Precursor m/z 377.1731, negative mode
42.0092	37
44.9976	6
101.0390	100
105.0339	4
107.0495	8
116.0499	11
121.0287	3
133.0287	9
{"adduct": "[M-H]-", "formula": "C20H22N6O2", "precursor_ion": "C20H21N6O2-", "smiles": "O=C(OCc1ccccc1)N1CCN(C(c2ccccc2)c2nn[nH]n2)CC1", "name": "Benzyl 4-(phenyl(1H-tetrazol-5-yl)methyl)piperazine-1-carboxylate", "instrument": "Orbitrap ID-X", "collision_energy": "NCE 60%"}
